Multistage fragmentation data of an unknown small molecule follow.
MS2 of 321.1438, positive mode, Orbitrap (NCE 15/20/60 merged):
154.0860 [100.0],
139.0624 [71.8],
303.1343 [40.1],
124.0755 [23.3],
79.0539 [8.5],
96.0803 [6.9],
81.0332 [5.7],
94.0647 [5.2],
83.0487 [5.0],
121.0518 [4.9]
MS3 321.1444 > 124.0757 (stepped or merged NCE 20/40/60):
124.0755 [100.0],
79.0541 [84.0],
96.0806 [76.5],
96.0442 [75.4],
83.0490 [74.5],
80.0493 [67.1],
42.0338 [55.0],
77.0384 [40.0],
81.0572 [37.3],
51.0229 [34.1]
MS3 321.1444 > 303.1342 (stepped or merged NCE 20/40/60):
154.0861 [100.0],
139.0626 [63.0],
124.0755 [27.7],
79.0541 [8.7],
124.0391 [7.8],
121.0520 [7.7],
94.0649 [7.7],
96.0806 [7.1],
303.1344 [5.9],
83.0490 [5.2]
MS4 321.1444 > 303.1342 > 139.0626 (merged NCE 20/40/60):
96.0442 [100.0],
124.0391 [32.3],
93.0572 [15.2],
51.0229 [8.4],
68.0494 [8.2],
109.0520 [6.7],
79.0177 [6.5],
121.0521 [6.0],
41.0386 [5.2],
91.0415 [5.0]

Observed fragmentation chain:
C16H21N2O5+ -(C9H11NO4)-> C7H10NO+
C16H21N2O5+ -(H2O)-> C16H19N2O4+ -(C9H10NO2)-> C7H9NO2+
adduct: [M+H]+
formula: C16H20N2O5
smiles: COc1cccc(NC(=O)NCC(C)(O)c2ccco2)c1OC
